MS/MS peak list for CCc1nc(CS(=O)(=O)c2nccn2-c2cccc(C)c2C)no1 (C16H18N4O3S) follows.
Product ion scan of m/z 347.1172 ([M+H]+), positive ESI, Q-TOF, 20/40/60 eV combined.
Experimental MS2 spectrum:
M [5-30%]:
117.065, 130.066, 131.073, 132.081, 144.081, 156.069, 160.077, 171.092 [C11H11N2+], 189.049 [C10H9N2S+], 191.065 [C10H11N2S+], 201.049 [C11H9N2S+], 291.092 [C13H15N4O2S+]
S [>30%]:
173.108 [C11H13N2+], 219.060 [C11H11N2OS+], 237.070 [C11H13N2O2S+], 347.118 [C16H19N4O3S+]
CCS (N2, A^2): 176.1
